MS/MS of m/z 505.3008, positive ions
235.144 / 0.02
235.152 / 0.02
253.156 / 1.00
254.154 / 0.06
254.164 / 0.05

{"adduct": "[2M+H]+", "neutral_mass": "252.1474", "formula": "C13H20N2O3", "precursor_ion": "C26H41N4O6+", "smiles": "CN1CCC(C(=O)N2CC(O)(C3CC3)C2)CC1=O", "instrument": "Bruker timsTOF Pro 2", "collision_energy": "20 eV", "ccs": "218.6"}
